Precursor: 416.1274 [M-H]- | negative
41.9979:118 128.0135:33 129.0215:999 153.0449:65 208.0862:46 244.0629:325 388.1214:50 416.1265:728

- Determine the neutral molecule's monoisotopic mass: 417.1356
- Formulas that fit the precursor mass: C23H20ClN5O (-2.3 ppm), C20H20F5NO3 (-4.0 ppm), C15H26ClF6NOS (+4.5 ppm); 84 CHNOPSFCl formulas within 5 ppm
- Which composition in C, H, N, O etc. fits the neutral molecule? C23H20ClN5O
- Can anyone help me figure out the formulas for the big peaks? 208.0862 C13H10N3-; 153.0449 C10H5N2-; 128.0135 C8H2NO-; 41.9979 CNO-
- Informative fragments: 41.9979 = cyanate
- double_bond_equivalents: 16
- Please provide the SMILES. Cc1nn(Cc2cccc(C(=O)NN=Cc3cccc4cccnc34)c2)c(C)c1Cl
- Compound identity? 3-[(4-chloro-3,5-dimethyl-1H-pyrazol-1-yl)methyl]-N'-(8-quinolinylmethylene)benzohydrazide
- Instrument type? Orbitrap ID-X
- Energy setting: merged NCE 20/45/60
